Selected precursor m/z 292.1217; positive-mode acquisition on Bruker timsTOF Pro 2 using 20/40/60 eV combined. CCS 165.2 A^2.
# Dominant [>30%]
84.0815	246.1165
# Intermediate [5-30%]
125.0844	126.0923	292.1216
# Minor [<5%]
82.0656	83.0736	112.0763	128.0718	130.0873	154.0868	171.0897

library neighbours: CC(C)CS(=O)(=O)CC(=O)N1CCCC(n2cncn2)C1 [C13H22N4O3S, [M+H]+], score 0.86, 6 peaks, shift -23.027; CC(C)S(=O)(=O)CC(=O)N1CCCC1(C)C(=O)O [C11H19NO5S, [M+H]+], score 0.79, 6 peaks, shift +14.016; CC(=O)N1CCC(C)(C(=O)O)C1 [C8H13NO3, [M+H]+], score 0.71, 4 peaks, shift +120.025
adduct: [M+H]+
candidate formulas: C7H20Cl2FN7 (+1.0 ppm), C12H21NO5S (+1.3 ppm), C16H13N5O (+8.3 ppm), C18H14FN3 (-9.5 ppm), C10H20F3NO3S (+9.7 ppm); 30 CHNOPSFCl formulas within 10 ppm
formula: C12H21NO5S
fragments: 246.1165 C11H20NO3S+; 171.0897 C8H13NO3+; 154.0868 C8H12NO2+; 128.0718 C6H10NO2+; 126.0923 C7H12NO+; 125.0844 C7H11NO+; 84.0815 C5H10N+
rdbe: 3
groups: carboxylic acid; amide; sulfone; pyrrolidine
smiles: CC(C)CS(=O)(=O)CC(=O)N1CCC(C)(C(=O)O)C1
